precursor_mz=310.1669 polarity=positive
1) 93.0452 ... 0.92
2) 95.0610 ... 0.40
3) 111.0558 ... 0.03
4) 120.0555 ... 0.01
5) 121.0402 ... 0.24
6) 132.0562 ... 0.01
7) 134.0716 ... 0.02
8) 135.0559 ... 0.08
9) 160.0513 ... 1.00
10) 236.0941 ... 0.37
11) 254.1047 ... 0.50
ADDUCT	[M+H]+
CANDIDATE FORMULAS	C14H20FN5O2 (-1.6 ppm), C17H19N5O (+2.1 ppm), C9H23N7O3S (+4.3 ppm); 22 CHNOPSFCl formulas within 10 ppm
FORMULA	C17H19N5O
SMILES	Cc1cnc(C(=O)Nc2nc3ccccc3n2C(C)(C)C)cn1
INSTRUMENT	Bruker timsTOF Pro 2
COLLISION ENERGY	40 eV
CCS	172.3
